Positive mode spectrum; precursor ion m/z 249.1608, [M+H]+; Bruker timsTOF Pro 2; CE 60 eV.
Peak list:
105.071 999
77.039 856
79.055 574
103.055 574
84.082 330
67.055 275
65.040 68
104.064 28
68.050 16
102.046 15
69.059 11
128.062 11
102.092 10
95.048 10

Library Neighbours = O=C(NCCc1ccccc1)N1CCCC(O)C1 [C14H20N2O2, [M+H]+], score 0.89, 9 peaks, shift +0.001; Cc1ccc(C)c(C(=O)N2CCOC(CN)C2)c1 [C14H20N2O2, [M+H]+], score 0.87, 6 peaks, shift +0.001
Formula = C14H20N2O2
Diagnostic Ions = 77.039 = phenyl
Rdbe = 6
Smiles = O=C(NCCc1ccccc1)NC1(CO)CCC1
Name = 3-[1-(hydroxymethyl)cyclobutyl]-1-(2-phenylethyl)urea
